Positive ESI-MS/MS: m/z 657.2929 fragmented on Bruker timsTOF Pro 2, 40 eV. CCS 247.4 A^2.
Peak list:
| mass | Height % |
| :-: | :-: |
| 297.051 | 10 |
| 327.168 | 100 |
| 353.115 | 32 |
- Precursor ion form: [2M+H]+
- What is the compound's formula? C18H20N2O4
